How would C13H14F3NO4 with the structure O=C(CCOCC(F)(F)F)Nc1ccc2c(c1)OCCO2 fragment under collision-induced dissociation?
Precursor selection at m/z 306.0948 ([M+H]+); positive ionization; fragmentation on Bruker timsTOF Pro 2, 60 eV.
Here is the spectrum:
over 30%: [150.0557 106.0290 [C6H4NO+] 104.0498 [C7H6N+] 80.0133 [C4H2NO+] 77.0388 [C6H5+] 96.0447 [C5H6NO+]]
5 to 30%: [113.0214 [C3H4F3O+] 124.0397 [C6H6NO2+] 94.0655 [C6H8N+] 122.0604 [C7H8NO+] 80.0498 [C5H6N+] 152.0707 [C8H10NO2+] 78.0340 [C5H4N+] 107.0133 [C6H3O2+] 83.0104 [C2H2F3+] 108.0445 [C6H6NO+]]
CCS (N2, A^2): 164.0
